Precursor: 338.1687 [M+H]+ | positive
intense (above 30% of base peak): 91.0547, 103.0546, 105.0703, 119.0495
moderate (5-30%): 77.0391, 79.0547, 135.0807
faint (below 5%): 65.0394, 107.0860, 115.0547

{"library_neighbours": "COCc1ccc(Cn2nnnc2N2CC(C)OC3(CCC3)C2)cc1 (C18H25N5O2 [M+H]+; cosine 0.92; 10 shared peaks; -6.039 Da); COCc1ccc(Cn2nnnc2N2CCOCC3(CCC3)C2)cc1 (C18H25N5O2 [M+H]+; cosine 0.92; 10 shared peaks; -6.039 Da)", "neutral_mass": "337.1602", "candidate_formulas": "C11H23F4N3O4 (-3.1 ppm), C8H23F3N7O2P (+3.3 ppm), C17H21F2N3O2 (+3.7 ppm), C12H19F4N7 (-7.1 ppm); 35 CHNOPSFCl formulas within 10 ppm", "formula": "C17H21F2N3O2", "groups": "methoxy; benzene ring", "name": "5-(4,4-difluorocyclohexyl)-N-{[4-(methoxymethyl)phenyl]methyl}-1,3,4-oxadiazol-2-amine", "smiles": "c1(C2CCC(F)(F)CC2)nnc(NCc2ccc(COC)cc2)o1", "instrument": "Bruker timsTOF Pro 2", "collision_energy": "60 eV"}
